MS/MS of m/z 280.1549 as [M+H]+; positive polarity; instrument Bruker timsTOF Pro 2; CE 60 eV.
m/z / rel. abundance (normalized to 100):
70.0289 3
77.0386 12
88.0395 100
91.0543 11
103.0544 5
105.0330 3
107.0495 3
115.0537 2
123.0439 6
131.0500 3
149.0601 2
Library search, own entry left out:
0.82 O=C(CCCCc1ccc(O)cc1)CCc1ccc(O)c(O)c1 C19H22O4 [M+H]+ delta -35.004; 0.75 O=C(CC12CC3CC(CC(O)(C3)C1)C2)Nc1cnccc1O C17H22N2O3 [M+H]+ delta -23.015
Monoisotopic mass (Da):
279.1471
Chemical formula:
C15H21NO4
Which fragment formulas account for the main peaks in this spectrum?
123.0439 C7H7O2+, 105.0330 C7H5O+, 103.0544 C8H7+, 91.0543 C7H7+, 88.0395 C3H6NO2+, 77.0386 C6H5+
Which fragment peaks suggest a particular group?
91.0543 = benzyl/tropylium; 77.0386 = phenyl
Which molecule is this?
ethyl N-{2-[(2,2-dimethyl-2,3-dihydro-1-benzofuran-7-yl)oxy]ethyl}carbamate
Which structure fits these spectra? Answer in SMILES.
c12c(cccc1OCCNC(=O)OCC)CC(C)(C)O2
